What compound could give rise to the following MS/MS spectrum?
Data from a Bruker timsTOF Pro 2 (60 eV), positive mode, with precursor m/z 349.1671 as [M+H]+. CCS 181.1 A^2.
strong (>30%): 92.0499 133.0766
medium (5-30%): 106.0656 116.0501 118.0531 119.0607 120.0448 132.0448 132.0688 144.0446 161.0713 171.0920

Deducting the [M+H]+ adduct from the precursor gives 349.1671 - 1.0073 = 348.1598 Da.
58 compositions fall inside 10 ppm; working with C20H20N4O2 (+3.4 ppm; RDBE 13).
Identify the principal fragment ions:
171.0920 C11H11N2+, loss of C9H10N2O2
133.0766 C8H9N2+, loss of C12H12N2O2
132.0448 C8H6NO+, loss of C12H15N3O
119.0607 C7H7N2+, loss of C13H14N2O2
92.0499 C6H6N+, loss of C14H15N3O2
Fragment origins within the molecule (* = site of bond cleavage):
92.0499 *Nc1ccccc1*
Taken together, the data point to CC1CN(Cc2nc3ccccc3c(=O)n2C)c2ccccc2NC1=O (C20H20N4O2).
